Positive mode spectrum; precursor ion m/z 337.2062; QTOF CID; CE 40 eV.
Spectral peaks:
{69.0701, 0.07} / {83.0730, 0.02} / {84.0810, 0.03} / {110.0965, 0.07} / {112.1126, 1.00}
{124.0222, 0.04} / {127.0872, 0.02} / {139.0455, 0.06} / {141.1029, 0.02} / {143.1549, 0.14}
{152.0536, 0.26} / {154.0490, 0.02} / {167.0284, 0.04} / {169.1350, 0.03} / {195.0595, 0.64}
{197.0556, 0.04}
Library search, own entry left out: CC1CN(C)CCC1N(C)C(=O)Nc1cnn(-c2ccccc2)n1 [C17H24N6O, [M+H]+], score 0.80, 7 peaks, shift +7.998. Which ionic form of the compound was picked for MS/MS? [M+H]+. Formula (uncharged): C17H28N4OS. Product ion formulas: 195.0595 C9H11N2OS+; 152.0536 C8H10NS+; 143.1549 C8H19N2+; 112.1126 C7H14N+; 69.0701 C5H9+. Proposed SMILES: CN1CCC(N(C)C(=O)NCCc2nc(C3CC3)cs2)C(C)C1.
